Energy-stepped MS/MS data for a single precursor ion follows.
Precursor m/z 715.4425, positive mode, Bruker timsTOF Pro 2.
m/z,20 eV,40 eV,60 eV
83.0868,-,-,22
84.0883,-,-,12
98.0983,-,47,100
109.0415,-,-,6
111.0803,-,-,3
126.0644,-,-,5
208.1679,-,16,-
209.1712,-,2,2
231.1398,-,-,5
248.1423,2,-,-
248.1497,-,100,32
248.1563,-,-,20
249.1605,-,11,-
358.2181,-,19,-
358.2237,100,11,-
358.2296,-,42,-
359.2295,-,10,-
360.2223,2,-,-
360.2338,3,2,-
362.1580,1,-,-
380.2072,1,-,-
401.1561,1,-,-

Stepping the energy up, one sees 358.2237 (C19H28N5O2+) lose its lead to 98.0983 (C6H12N+).
Which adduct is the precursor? [2M+H]+. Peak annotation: 358.2237 C19H28N5O2+, 248.1497 C12H18N5O+, 208.1679 C13H22NO+, 98.0983 C6H12N+, 83.0868 C6H11+. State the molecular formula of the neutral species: C19H27N5O2. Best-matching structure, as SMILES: c1(-c2nc(C3CCCCCN3C(=O)C3CCCCC3)no2)cnn(C)c1.
